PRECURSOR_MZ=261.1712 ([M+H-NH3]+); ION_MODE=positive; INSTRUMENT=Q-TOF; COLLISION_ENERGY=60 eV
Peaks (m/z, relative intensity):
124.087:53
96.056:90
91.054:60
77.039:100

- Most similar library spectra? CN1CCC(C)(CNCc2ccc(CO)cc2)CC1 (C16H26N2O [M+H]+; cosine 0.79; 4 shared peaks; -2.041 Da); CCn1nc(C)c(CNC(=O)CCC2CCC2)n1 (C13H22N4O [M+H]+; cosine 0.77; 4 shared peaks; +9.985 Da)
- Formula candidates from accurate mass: C14H23N5O (+0.8 ppm), C11H24FN5O2 (-3.4 ppm), C13H28ClN3O (-5.8 ppm); 6 CHNOPSFCl formulas within 10 ppm
- Assigned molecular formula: C14H23N5O
- Top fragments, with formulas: 96.056 C4H6N3+; 91.054 C7H7+; 77.039 C6H5+
- Hydrogen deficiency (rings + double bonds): 6
- Candidate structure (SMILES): CCn1nc(C)c(CNC(=O)C2CC3CC(N)C3C2)n1
- Name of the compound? 6-amino-N-[(2-ethyl-5-methyl-2H-1,2,3-triazol-4-yl)methyl]bicyclo[3.2.0]heptane-3-carboxamide
